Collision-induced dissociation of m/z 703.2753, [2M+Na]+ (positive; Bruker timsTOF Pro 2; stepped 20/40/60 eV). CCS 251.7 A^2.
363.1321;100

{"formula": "C19H20N2O4", "precursor_ion": "C38H40N4NaO8+", "fragments": "363.1321 C19H20N2NaO4+"}
